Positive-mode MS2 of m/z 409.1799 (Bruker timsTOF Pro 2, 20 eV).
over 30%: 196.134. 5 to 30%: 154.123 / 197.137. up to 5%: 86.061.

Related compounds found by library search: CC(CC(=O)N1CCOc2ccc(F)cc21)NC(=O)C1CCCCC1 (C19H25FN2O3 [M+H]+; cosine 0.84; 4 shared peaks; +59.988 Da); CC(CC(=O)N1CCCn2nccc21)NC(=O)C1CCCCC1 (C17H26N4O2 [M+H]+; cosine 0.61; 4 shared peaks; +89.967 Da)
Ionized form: [M+H]+
Molecule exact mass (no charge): 408.1719
Write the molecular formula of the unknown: C20H28N2O5S
Major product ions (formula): 196.134 C11H18NO2+, 154.123 C9H16NO+
Elucidated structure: CC(CC(=O)N1CCOc2ccc(S(C)(=O)=O)cc21)NC(=O)C1CCCCC1
